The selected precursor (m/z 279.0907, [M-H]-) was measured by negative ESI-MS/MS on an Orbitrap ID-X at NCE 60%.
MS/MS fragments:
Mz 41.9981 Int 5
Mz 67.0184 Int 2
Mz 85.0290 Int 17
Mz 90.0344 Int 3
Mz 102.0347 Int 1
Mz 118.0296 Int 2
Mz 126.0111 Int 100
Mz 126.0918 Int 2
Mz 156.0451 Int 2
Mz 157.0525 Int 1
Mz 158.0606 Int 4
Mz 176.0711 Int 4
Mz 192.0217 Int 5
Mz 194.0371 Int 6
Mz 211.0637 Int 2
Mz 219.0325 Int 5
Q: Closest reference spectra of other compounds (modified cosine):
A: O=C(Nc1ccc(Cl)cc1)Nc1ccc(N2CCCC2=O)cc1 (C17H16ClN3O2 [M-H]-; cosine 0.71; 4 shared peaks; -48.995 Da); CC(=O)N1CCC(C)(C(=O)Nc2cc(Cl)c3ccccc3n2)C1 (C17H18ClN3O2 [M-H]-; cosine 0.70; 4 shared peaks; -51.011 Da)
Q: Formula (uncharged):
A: C14H17ClN2O2
Q: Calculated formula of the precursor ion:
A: C14H16ClN2O2-
Q: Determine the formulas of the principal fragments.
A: 219.0325 C11H8ClN2O-, 194.0371 C10H9ClNO-, 192.0217 C10H7ClNO-, 126.0111 C6H5ClN-, 41.9981 CNO-
Q: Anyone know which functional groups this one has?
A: amide; benzene ring; aryl chloride
Q: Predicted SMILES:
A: CC(C)NC(=O)c1ccc(Cl)cc1NC(=O)C1CC1
Q: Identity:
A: 4-chloro-2-cyclopropaneamido-N-(propan-2-yl)benzamide
